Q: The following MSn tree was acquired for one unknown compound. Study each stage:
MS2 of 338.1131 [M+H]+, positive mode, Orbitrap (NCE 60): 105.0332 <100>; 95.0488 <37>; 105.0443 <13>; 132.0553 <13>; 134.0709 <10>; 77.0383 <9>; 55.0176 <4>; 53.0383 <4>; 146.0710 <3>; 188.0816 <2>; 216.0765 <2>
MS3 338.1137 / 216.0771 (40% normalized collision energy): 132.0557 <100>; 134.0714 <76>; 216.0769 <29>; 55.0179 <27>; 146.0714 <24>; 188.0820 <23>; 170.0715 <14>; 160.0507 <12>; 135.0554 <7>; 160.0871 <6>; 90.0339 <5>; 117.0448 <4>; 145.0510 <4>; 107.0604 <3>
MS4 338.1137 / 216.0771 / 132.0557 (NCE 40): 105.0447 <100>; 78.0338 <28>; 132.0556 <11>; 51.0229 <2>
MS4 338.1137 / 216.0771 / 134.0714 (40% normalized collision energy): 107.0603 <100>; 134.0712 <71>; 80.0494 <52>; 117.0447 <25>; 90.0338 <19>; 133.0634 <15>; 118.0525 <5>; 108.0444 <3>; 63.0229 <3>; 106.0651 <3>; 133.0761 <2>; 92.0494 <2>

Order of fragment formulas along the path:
C18H16N3O4+, minus C7H6O2 gives C11H10N3O2+, minus C4H4O2 gives C7H6N3+
C18H16N3O4+, minus C7H6O2 gives C11H10N3O2+, minus C4H2O2 gives C7H8N3+
Formula	C18H15N3O4
Smiles	O=C(O)CCC(=O)Nc1ccc2c(cnn2C(=O)c2ccccc2)c1
